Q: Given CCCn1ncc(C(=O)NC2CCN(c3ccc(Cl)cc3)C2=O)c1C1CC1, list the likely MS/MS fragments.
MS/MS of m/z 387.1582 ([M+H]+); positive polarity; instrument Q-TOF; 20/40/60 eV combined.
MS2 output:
177.1034:100 149.1082:35[C9H13N2+] 107.0612:23[C6H7N2+] 80.0504:10 135.0562:7 387.1595:2[C20H24ClN4O2+]
CCS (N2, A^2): 197.6
